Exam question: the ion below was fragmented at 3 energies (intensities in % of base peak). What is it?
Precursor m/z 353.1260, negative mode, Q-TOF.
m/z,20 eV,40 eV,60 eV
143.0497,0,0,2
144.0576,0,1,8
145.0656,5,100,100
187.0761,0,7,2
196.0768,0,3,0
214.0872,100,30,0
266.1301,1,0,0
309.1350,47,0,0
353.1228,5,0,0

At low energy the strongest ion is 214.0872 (C13H12NO2-), but at high energy 145.0656 (C10H9O-) outgrows it.
Question: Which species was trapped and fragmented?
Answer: [M-H]-
Question: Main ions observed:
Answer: 309.1350 C17H17N4O2-; 214.0872 C13H12NO2-; 145.0656 C10H9O-
Question: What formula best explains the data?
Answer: C18H18N4O4
Question: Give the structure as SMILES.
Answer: Cc1cc2occ(C(=O)N3Cc4nnc(C)n4CC3C(=O)O)c2cc1C
